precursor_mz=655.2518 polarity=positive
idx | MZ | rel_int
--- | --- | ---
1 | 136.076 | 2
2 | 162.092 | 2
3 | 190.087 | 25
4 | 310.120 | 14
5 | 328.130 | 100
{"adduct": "[2M+H]+", "formula": "C17H17N3O4", "smiles": "COc1ccccc1N1CCC(NC(=O)c2cc[nH]c(=O)c2)C1=O", "name": "N-[1-(2-methoxyphenyl)-2-oxopyrrolidin-3-yl]-2-oxo-1,2-dihydropyridine-4-carboxamide", "instrument": "Bruker timsTOF Pro 2", "collision_energy": "40 eV", "ccs": "252.1"}
